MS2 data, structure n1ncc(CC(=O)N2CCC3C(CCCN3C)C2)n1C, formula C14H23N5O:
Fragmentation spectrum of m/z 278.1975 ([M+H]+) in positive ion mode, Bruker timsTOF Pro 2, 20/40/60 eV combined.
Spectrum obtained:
m/z 84.0813 (7)  m/z 96.0449 (7)  m/z 98.0608 (14)  m/z 100.0762 (8)  m/z 110.0971 (23)  m/z 124.0515 (47)  m/z 124.1130 (15)  m/z 125.0719 (11)  m/z 155.1550 (78)  m/z 163.1239 (10)  m/z 250.1921 (47)  m/z 278.1977 (100)
